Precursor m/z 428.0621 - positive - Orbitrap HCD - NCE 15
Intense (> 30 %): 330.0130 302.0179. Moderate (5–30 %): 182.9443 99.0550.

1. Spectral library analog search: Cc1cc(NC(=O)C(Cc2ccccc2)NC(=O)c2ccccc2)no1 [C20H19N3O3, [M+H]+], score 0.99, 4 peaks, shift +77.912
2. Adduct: [M+H]+
3. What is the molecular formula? C20H18BrN3O3
4. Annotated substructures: amide, benzene ring, aryl bromide
5. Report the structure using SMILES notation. Cc1cc(NC(=O)C(Cc2ccccc2)NC(=O)c2ccccc2Br)no1
